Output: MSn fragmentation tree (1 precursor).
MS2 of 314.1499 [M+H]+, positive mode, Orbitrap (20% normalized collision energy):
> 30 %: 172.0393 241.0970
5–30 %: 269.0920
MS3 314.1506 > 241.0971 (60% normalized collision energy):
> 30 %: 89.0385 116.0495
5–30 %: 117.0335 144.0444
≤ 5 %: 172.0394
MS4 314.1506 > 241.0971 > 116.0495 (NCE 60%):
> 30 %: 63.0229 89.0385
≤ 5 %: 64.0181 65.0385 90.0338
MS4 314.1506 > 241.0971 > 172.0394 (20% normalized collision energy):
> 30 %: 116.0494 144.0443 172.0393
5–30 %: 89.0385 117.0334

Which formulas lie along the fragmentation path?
C17H20N3O3+ -(C3H7NO)-> C14H13N2O2+ -(C6H7NO2)-> C8H6N+
C17H20N3O3+ -(C3H7NO)-> C14H13N2O2+ -(C4H7N)-> C10H6NO2+
Question: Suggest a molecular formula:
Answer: C17H19N3O3
Question: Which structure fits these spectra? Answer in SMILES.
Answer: CN(C)C(=O)C1CCCN1C(=O)c1ocnc1-c1ccccc1
